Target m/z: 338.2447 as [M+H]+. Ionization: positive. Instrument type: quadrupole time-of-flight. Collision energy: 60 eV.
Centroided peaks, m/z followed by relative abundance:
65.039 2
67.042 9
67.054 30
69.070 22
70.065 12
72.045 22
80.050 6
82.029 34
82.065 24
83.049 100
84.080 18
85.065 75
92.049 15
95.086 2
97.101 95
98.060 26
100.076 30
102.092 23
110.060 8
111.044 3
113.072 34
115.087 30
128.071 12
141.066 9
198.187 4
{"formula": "C18H31N3O3", "smiles": "N(CC1CCCO1)(C(=O)NC1CCN(C)C1=O)C1CCC(C)CC1"}
